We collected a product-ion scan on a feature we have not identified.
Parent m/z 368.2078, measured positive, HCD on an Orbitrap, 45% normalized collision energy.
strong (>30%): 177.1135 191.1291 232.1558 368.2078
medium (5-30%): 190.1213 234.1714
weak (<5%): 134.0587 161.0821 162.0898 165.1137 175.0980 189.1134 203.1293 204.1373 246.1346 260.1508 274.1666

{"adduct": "[M+H]+", "formula": "C20H25N5O2", "rdbe": "11", "smiles": "CCC1CN2C=NC(N3CCN(C(=O)COc4ccccc4)CC3)=CC2=N1", "name": "1-(4-{2-ETHYL-2H,3H-IMIDAZO[1,2-C]PYRIMIDIN-7-YL}PIPERAZIN-1-YL)-2-PHENOXYETHAN-1-ONE"}
